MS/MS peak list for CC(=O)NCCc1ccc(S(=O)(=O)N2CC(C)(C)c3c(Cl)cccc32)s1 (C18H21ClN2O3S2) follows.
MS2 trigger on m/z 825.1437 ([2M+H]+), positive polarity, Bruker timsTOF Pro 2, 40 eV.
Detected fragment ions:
strong (>30%): 181.0651
medium (5-30%): 111.0269 180.0582 196.0517
CCS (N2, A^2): 271.5
